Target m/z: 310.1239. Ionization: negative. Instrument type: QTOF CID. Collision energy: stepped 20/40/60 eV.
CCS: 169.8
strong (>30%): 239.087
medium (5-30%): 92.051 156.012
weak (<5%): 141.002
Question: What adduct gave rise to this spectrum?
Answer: [M-H]-
Question: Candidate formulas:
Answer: C14H21N3O3S (+2.6 ppm), C11H19F6NO2 (-2.6 ppm), C12H26NO4PS (-2.7 ppm), C13H26ClNO3S (-3.3 ppm); 33 CHNOPSFCl formulas within 10 ppm
Question: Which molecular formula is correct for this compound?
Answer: C14H21N3O3S
Question: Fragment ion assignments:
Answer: 239.087 C11H15N2O2S-, 156.012 C6H6NO2S-, 92.051 C6H6N-
Question: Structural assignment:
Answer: CCNC(=O)N1CCCC(NS(=O)(=O)c2ccccc2)C1
